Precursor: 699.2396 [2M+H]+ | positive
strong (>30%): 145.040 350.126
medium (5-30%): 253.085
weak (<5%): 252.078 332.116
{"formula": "C18H15N5O3", "fragments": "350.126 C18H16N5O3+; 145.040 C8H5N2O+", "smiles": "Cc1nnc(COc2ccc(NC(=O)c3ccc4[nH]cnc4c3)cc2)o1", "name": "N-{4-[(5-methyl-1,3,4-oxadiazol-2-yl)methoxy]phenyl}-1H-1,3-benzodiazole-5-carboxamide", "instrument": "Bruker timsTOF Pro 2", "collision_energy": "20/40/60 eV combined", "ccs": "255.6"}
